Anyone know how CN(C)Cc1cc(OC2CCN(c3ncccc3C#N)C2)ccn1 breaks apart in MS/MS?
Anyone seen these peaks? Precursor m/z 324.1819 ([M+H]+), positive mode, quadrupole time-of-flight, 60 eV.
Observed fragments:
172.0878 20 C10H10N3+
170.0721 11 C10H8N3+
157.0644 28
156.0594 17
155.0612 48 C10H7N2+
145.0766 16 C9H9N2+
144.0565 15 C8H6N3+
128.0501 8 C9H6N+
120.0566 8 C6H6N3+
108.0452 7 C6H6NO+
105.0462 7 C6H5N2+
103.0300 100 C6H3N2+
96.0455 19 C5H6NO+
76.0195 8 C5H2N+
Collision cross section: 175.7
